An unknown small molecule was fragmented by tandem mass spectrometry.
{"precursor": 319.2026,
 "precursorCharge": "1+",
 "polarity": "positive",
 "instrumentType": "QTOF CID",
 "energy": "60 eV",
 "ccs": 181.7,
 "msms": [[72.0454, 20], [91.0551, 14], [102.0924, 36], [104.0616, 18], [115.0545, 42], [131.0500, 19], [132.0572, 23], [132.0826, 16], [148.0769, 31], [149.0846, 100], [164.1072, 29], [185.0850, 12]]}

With [M+H]+ as the ion type, we get M = 319.2026 - 1.0073 = 318.1953.
Considering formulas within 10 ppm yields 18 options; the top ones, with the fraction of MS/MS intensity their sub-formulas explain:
C18H26N2O3 +3.1 ppm, 100%
C16H23FN6 -4.7 ppm, 85%
C11H23FN8O2 +7.9 ppm, 74%
Second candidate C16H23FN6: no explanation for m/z 102.0924. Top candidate C18H26N2O3: C5H12NO+.
Scoring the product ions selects C18H26N2O3 (mass error +3.1 ppm, RDBE 7).
Can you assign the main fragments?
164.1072 C10H14NO+, loss of C8H13NO2
149.0846 C9H11NO+, loss of C9H16NO2
148.0769 C9H10NO+, loss of C9H17NO2
132.0572 C9H8O+, loss of C9H19N2O2
115.0545 C9H7+, loss of C9H20N2O3
102.0924 C5H12NO+, loss of C13H15NO2
72.0454 C3H6NO+, loss of C15H21NO2
Substructures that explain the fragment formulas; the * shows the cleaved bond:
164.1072 *Nc1c(OC)ccc2c1CCC2
149.0846 *Nc1c(O*)ccc2c1CCC2
148.0769 *Nc1c(O*)ccc2c1CCC2
132.0572 *Oc1ccc2c(c1*)CCC2
In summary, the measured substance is C1CCc2c1ccc(OC)c2NC(=O)CCNC(=O)C(C)(C)C, of composition C18H26N2O3.
